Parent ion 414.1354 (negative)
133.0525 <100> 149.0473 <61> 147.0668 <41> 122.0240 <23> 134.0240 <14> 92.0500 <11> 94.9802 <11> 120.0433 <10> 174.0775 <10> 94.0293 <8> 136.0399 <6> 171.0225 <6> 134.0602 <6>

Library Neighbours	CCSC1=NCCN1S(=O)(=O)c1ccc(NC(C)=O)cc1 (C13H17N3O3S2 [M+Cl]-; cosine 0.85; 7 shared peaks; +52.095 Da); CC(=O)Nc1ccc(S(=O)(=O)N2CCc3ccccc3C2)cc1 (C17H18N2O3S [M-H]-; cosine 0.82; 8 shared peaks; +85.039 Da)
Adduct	[M-H]-
Formula	C18H21N7O3S
Rdbe	12
Groups	amide; sulfonamide; benzene ring; piperazine
Smiles	C1CN(c2cnn3c(C)nnc3c2)CCN1S(=O)(=O)c1ccc(NC(C)=O)cc1
Name	N-{4-[(4-{3-METHYL-[1,2,4]TRIAZOLO[4,3-B]PYRIDAZIN-7-YL}PIPERAZIN-1-YL)SULFONYL]PHENYL}ACETAMIDE
Instrument	Orbitrap ID-X
Collision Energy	60% (normalized)
